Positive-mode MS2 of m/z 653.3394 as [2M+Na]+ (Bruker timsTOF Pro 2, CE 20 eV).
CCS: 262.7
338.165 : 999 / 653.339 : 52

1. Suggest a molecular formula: C18H22FN3O
